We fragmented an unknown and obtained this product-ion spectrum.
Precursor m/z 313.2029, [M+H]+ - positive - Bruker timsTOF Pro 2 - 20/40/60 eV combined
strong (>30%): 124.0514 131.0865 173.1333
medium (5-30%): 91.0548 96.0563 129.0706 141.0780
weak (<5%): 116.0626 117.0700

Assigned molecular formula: C18H24N4O. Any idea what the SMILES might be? CC(C)c1ccc2c(c1)C(NC(=O)CCc1nnc[nH]1)CCC2.
